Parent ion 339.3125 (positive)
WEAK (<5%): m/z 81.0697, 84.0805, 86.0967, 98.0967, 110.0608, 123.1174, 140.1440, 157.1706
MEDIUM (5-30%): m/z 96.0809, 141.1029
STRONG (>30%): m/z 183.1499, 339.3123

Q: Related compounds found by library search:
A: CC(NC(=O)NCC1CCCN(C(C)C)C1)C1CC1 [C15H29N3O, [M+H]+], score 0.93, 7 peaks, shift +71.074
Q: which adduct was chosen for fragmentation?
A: [M+H]+
Q: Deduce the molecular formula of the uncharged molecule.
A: C19H38N4O
Q: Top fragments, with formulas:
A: 183.1499 C10H19N2O+; 141.1029 C7H13N2O+; 96.0809 C6H10N+
Q: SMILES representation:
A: CC(C)N1CCCC(CNC(=O)NC2CC(C)(C)NC(C)(C)C2)C1
Q: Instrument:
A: Bruker timsTOF Pro 2
Q: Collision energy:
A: 20/40/60 eV combined
Q: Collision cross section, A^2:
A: 190.8
